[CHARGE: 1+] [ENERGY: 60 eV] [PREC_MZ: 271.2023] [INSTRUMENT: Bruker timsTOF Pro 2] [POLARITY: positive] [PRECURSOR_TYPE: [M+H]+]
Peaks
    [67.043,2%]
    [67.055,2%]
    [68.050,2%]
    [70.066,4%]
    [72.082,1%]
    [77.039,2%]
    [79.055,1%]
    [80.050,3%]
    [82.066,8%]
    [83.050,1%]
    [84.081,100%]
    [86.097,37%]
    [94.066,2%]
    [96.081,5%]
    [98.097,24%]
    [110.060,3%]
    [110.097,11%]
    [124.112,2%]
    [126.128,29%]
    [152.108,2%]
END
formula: C14H26N2O3
smiles: CCCN1CCCC(C(=O)N(C)CC(=O)OCC)C1
